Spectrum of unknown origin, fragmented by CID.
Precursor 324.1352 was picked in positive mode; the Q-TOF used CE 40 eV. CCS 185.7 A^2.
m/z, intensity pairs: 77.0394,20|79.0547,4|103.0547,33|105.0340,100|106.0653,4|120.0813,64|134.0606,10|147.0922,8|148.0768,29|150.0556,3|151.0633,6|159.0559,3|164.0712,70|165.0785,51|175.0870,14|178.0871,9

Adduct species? [M+H]+
Which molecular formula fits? C18H17N3O3
Exam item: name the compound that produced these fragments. (5-phenyl-1,3,4-oxadiazol-2-yl)methyl 3-(dimethylamino)benzoate
In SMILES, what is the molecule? CN(C)c1cccc(C(=O)OCc2nnc(-c3ccccc3)o2)c1
